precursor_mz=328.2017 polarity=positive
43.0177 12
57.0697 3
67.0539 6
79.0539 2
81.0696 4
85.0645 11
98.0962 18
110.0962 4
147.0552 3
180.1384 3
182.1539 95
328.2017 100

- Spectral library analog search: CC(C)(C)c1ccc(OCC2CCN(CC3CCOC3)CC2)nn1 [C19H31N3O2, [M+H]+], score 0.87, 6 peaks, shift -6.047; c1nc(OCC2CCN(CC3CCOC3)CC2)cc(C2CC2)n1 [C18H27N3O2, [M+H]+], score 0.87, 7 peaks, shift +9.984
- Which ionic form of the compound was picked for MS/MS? [M+H]+
- Neutral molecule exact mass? 327.1947
- Candidate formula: C19H25N3O2
- Which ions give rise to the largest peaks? 182.1539 C11H20NO+; 180.1384 C11H18NO+; 110.0962 C7H12N+; 98.0962 C6H12N+; 85.0645 C5H9O+; 81.0696 C6H9+; 67.0539 C5H7+; 43.0177 C2H3O+
- Output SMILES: O=c1c2ccccc2ncn1CC1CCN(CC2CCCO2)CC1
- Instrument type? Orbitrap ID-X
- Collision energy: stepped or merged NCE 20/45/60
